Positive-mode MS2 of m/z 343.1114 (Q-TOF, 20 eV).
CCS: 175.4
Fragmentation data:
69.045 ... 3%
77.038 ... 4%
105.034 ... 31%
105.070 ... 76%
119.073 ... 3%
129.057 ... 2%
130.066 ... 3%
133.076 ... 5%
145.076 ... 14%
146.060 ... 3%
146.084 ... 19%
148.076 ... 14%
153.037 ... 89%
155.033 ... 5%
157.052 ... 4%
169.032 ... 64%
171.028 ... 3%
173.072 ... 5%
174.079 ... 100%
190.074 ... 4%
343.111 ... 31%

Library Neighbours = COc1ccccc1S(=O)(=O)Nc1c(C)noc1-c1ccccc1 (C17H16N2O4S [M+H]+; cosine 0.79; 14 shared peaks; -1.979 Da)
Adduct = [M+H]+
Neutral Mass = 342.1038
Candidate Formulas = C18H18N2O3S (+0.9 ppm), C14H17F2N4O2P (-4.7 ppm), C12H20F2N2O5S (-5.8 ppm); 87 CHNOPSFCl formulas within 10 ppm
Formula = C18H18N2O3S
Fragments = 174.079 C10H10N2O+; 173.072 C10H9N2O+; 169.032 C8H9O2S+; 153.037 C8H9OS+; 146.084 C9H10N2+; 145.076 C9H9N2+; 133.076 C8H9N2+; 105.070 C8H9+
Smiles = Cc1ccc(S(=O)(=O)Nc2c(C)noc2-c2ccccc2)cc1C
Name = 3,4-dimethyl-N-(3-methyl-5-phenyl-1,2-oxazol-4-yl)benzene-1-sulfonamide
